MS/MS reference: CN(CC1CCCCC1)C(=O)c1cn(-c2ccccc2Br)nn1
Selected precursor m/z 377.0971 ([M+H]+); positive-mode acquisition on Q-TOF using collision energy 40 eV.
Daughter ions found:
95.087 (rel. int. 15) 117.059 (rel. int. 31) 130.066 (rel. int. 100) 145.053 (rel. int. 92) 183.976 (rel. int. 28) 209.992 (rel. int. 24) 221.956 (rel. int. 90) 223.971 (rel. int. 98)
